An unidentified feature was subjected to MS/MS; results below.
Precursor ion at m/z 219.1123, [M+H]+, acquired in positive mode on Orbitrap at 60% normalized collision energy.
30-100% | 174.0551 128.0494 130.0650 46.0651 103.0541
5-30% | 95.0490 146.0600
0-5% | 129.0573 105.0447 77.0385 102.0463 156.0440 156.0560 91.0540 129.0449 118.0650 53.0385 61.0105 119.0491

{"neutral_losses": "C2H7N (dimethylamine or ethylamine) to 174.0551", "formula": "C12H14N2O2", "rdbe": "7", "groups": "carboxylic acid, tertiary amine, benzene ring, indole", "smiles": "c1c(C(=O)O)ccc2c(CN(C)C)c[nH]c12"}
